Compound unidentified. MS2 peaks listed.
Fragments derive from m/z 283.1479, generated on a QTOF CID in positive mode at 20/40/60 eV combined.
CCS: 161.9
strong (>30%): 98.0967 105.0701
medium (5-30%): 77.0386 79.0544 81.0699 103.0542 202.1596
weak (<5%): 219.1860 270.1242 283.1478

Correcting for [M+H]+, the parent compound comes out at 283.1479 - 1.0073 = 282.1406 Da.
Formula: C14H22N2O2S, +1.5 ppm, RDBE 5 (one of 22 candidates at 10 ppm).
Annotated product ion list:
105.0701 C8H9+, loss of C6H14N2O2S
103.0542 C8H7+, loss of C6H16N2O2S
98.0967 C6H12N+, loss of C8H11NO2S
81.0699 C6H9+, loss of C8H14N2O2S
79.0544 C6H7+, loss of C8H16N2O2S
77.0386 C6H5+, loss of C8H18N2O2S; phenyl
Here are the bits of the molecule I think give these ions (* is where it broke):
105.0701 *Cc1ccccc1C
103.0542 *Cc1ccccc1C
98.0967 *C1(CN)CCCC1
81.0699 *CC1(*)CCCC1
Identified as N-[1-(aminomethyl)cyclopentyl]-1-(2-methylphenyl)methanesulfonamide (C14H22N2O2S); SMILES: Cc1ccccc1CS(=O)(=O)NC1(CN)CCCC1
